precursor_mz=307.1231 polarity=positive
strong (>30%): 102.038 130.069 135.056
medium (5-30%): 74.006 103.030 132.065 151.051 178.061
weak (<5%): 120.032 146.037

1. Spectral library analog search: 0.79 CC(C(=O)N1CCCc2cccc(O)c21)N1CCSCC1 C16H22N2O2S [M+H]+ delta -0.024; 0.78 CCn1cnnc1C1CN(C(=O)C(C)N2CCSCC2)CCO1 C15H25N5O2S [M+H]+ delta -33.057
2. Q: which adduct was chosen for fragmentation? [M+H]+
3. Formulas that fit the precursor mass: C8H17F3N4O5 (+2.3 ppm), C14H18N4O2S (+2.5 ppm), C21H19Cl (-5.6 ppm), C9H18F4N4OS (+6.8 ppm), C18H20ClFO (-9.3 ppm); 41 CHNOPSFCl formulas within 10 ppm
4. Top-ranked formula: C14H18N4O2S
5. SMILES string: S1CCN(C(C)c2nc(-c3ccnc(OC)c3)no2)CC1
6. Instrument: Bruker timsTOF Pro 2
7. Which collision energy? 40 eV
8. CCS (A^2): 177.7
